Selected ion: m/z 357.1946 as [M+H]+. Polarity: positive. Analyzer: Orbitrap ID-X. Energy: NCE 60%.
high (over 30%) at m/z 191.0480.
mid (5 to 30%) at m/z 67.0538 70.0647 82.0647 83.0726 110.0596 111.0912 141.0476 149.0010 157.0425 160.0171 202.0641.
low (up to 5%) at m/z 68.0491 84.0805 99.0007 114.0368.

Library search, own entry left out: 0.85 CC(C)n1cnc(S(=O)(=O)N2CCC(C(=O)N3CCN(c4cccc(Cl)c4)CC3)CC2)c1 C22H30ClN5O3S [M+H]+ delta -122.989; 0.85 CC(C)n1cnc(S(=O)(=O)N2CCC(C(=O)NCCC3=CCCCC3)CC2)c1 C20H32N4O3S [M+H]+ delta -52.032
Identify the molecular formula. C16H28N4O3S
Fragmentation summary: 202.0641 C7H12N3O2S+, 191.0480 C6H11N2O3S+, 160.0171 C4H6N3O2S+, 82.0647 C5H8N+, 70.0647 C4H8N+
Any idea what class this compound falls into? Piperidinecarboxylic acids and derivatives
Which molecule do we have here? N-(BUTAN-2-YL)-1-{[1-(PROPAN-2-YL)-1H-IMIDAZOL-4-YL]SULFONYL}PIPERIDINE-4-CARBOXAMIDE
Translate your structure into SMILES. CCC(C)NC(=O)C1CCN(S(=O)(=O)c2cn(C(C)C)cn2)CC1
